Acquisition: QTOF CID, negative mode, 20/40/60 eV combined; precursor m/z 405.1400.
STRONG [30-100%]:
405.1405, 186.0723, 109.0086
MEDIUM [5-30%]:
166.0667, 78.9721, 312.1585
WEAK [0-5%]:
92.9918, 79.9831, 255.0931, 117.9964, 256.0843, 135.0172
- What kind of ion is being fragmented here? [M-H]-
- Candidate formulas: C19H23FN4O3S (-0.5 ppm), C17H22F4N4OS (+5.5 ppm), C22H25F2O3P (-9.0 ppm); 165 CHNOPSFCl formulas within 10 ppm
- Neutral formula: C19H23FN4O3S
- Interpreted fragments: 186.0723 C12H9FN-; 166.0667 C12H8N-; 79.9831 H2NO2S-; 78.9721 HNO2S-
- Suggested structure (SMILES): CNS(=O)(=O)NC1CCN(C(=O)c2cc(C3CC3)nc3ccc(F)cc23)CC1
